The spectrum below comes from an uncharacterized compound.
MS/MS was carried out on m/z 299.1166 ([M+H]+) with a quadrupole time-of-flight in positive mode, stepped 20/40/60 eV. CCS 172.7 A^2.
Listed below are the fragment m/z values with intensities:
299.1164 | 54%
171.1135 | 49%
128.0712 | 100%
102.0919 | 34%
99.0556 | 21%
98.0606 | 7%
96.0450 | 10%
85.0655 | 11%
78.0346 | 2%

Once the [M+H]+ adduct is accounted for, M = 299.1166 - 1.0073 = 298.1093 Da.
formula_candidates=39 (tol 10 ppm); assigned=C14H19ClN2O3; error=+3.0 ppm; rdbe=6
Explained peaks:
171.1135 C8H15N2O2+, loss of C6H5ClO
128.0712 C6H10NO2+, loss of C8H10ClNO
102.0919 C5H12NO+, loss of C9H8ClNO2
99.0556 C4H7N2O+, loss of C10H13ClO2
98.0606 C5H8NO+, loss of C9H12ClNO2
96.0450 C5H6NO+, loss of C9H14ClNO2
85.0655 C5H9O+, loss of C9H11ClN2O2
Each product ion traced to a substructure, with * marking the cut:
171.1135 *CCNC(=O)N1CC(COC)C1
128.0712 *C(=O)N1CC(COC)C1
102.0919 *N1CC(COC)C1
99.0556 *NC(=O)N1CC(*)C1
ID: COCC1CN(C(=O)NCCOc2cccc(Cl)c2)C1  FORMULA: C14H19ClN2O3
